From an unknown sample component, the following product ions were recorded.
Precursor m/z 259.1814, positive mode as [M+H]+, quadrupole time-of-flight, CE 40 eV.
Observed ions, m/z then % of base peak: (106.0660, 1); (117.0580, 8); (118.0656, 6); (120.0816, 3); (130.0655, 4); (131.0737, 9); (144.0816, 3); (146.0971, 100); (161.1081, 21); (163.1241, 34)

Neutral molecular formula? C16H22N2O. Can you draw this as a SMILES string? O=C(CC1CCC1)N1CCC(c2ccccn2)CC1.
